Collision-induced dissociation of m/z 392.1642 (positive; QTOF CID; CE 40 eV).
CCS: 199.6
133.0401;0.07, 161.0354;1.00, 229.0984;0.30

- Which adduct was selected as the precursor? [M+H]+
- What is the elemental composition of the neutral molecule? C19H25N3O4S
- Calculate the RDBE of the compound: 9
- Resolved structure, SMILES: c1(=O)[nH]c2cc(C(=O)N3CCS(=O)(=O)CC(C)C3)ccc2n1C1CCCC1
